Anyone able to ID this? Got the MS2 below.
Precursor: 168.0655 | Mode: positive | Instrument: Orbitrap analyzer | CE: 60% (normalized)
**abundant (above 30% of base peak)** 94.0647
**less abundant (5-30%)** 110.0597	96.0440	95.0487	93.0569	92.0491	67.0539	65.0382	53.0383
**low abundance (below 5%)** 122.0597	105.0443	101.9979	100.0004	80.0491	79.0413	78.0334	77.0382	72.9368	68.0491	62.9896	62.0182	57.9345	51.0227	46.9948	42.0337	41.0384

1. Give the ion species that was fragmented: [M+H]+
2. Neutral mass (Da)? 167.0582
3. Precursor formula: C8H10NO3+
4. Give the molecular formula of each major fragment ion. 110.0597 C6H8NO+; 96.0440 C5H6NO+; 94.0647 C6H8N+; 93.0569 C6H7N+; 92.0491 C6H6N+
5. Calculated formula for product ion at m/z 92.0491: C6H6N+
6. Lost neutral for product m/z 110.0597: C2H2O2
7. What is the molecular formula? C8H9NO3
8. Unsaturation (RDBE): 5
9. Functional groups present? carboxylic acid, pyridine
10. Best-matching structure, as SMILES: Cc1ccn(CC(=O)O)c(=O)c1
11. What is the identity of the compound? (4-Methyl-2-oxo-2H-pyridin-1-yl)-acetic acid
